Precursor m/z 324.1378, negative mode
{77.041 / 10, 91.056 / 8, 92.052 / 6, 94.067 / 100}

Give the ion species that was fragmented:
[M-H]-
Which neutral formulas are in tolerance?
C17H24ClNO3 (+1.9 ppm), C15H26ClF2NS (+2.5 ppm), C11H25ClN5O2P (+5.0 ppm), C12H22ClF2N5O (-9.3 ppm); 37 CHNOPSFCl formulas within 10 ppm
Write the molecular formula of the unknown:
C17H24ClNO3
Enter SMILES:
CCCOC1CCCN(Cc2cc(C(=O)O)ccc2Cl)CC1
Instrument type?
Bruker timsTOF Pro 2
Which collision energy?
60 eV
Collision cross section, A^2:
184.2
